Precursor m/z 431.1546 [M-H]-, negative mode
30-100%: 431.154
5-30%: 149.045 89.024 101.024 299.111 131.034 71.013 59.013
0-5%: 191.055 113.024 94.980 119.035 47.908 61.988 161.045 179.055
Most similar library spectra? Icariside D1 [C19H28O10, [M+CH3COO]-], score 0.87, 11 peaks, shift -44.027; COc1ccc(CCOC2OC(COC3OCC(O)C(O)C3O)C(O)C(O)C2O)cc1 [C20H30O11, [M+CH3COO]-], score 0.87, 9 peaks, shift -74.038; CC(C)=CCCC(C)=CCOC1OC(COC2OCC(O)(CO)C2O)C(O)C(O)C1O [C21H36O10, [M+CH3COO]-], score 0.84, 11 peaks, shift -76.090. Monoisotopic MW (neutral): 432.1632. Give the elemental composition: C19H28O11. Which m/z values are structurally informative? 113.024 = hexuronic-acid or hexose ring fragment, 59.013 = acetate or sugar cross-ring ion. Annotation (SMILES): OCC1(O)COC(OCC2OC(OCCc3ccc(O)cc3)C(O)C(O)C2O)C1O. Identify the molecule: Osmanthuside H. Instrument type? Orbitrap ID-X. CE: 20% (normalized).
